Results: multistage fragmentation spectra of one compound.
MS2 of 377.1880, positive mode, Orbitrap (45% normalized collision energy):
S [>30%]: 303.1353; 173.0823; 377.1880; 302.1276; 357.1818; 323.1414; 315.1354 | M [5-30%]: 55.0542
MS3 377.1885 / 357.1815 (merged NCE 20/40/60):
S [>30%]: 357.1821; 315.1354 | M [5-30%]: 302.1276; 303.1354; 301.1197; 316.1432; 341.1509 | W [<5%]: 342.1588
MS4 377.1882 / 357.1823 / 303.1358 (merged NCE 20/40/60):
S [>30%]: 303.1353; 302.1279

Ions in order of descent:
C21H22FN6+, minus FH gives C21H21N6+, minus C4H6 gives C17H15N6+
1. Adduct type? [M+H]+
2. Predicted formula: C21H21FN6
3. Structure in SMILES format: Cc1c(F)c(Nc2ccc(-c3cn(C)cn3)cn2)cc2c1ncn2CC1CC1
